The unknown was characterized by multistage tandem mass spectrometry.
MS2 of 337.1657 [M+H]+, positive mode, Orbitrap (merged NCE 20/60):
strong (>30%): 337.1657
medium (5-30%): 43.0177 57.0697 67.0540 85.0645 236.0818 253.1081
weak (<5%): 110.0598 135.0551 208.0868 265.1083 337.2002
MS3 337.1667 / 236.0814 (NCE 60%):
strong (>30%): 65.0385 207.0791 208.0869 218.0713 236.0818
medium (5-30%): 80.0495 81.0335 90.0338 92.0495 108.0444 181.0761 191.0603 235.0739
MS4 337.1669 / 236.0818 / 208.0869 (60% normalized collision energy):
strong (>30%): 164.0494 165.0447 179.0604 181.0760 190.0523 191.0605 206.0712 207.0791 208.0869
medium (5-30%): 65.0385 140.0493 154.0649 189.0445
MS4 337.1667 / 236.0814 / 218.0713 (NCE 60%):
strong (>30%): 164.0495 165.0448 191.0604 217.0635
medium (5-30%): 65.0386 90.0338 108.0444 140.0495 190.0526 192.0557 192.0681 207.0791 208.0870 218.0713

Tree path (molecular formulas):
C19H21N4O2+, minus C5H11NO gives C14H10N3O+, minus CO gives C13H10N3+
C19H21N4O2+, minus C5H11NO gives C14H10N3O+, minus H2O gives C14H8N3+
1. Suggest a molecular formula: C19H20N4O2
2. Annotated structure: Oc1cccc(Nc2nc(NCC3CCCO3)c3ccccc3n2)c1
3. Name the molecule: GNF-Pf-2034
